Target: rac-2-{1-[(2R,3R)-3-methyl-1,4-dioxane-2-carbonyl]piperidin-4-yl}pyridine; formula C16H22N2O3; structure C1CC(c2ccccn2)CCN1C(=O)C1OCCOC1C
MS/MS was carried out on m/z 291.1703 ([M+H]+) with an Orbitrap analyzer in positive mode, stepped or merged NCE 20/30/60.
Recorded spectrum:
- 45.0334(7)
- 57.0333(39)
- 101.0595(51)
- 146.0963(32)
- 163.1228(39)
- 189.1021(13)
- 263.1752(16)
- 291.1703(100)
